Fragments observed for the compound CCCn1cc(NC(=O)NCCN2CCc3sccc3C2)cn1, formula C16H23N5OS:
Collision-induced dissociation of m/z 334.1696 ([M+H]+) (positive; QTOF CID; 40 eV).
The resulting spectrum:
195.125; 1.00 "C9H15N4O+"
166.069; 0.13 "C9H12NS+"
152.082; 0.12 "C7H10N3O+"
153.079; 0.08
99.056; 0.06 "C4H7N2O+"
73.077; 0.04 "C3H9N2+"
110.035; 0.04 "C4H4N3O+"
124.088; 0.04 "C6H10N3+"
126.103; 0.03 "C6H12N3+"
183.096; 0.03 "C9H15N2S+"
CCS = 187.9
